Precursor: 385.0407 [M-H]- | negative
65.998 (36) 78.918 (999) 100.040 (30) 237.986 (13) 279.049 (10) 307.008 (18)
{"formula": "C15H19BrN2O5", "precursor_ion": "C15H18BrN2O5-", "class": "Amino acids, peptides, and analogues", "smiles": "Cc1cc(C)c(Br)c(C)c1NC(=O)CN(CC(=O)O)CC(=O)O", "name": "Mebrofenin", "instrument": "Orbitrap ID-X", "collision_energy": "NCE 60%"}
